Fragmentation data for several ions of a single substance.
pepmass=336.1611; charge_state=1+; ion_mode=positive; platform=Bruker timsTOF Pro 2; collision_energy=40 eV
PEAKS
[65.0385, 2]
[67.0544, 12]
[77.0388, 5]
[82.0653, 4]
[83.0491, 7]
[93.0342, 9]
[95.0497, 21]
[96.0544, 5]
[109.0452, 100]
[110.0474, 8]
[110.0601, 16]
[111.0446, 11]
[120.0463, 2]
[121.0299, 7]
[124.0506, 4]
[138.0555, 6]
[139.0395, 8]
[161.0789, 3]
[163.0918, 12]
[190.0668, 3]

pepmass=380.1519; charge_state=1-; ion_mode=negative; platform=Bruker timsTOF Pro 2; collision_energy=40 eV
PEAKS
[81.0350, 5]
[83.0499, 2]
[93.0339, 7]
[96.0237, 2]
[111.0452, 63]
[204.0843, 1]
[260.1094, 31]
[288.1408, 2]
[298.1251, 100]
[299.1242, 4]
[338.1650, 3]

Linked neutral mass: 335.1538 from 336.1611 as [M+H]+; 335.1537 from 380.1519 as [M+HCOO]-
{"formula": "C18H22FNO4", "fragments": "from the [M+H]+ precursor, 163.0918 C11H12F+; 111.0446 C6H7O2+; 110.0601 C6H8NO+; 109.0452 C7H6F+; 67.0544 C5H7+", "smiles": "O=C(NC1CCC(c2cccc(F)c2)C1)C1=CC(O)C(O)C(O)C1"}
